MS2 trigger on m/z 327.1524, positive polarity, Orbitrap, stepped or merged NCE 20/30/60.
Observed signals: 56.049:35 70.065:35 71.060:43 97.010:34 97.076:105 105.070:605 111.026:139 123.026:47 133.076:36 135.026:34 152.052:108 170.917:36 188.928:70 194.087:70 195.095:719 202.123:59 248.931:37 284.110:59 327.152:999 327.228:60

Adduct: [M+H-H2O]+
Formula: C19H24N2O2S
Smiles: Cc1cccc(CC(=O)N2CCN(CC(O)c3cccs3)CC2)c1
